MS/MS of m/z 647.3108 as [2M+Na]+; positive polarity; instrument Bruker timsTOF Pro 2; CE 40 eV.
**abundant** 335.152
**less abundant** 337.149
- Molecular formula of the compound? C14H24N4O2S
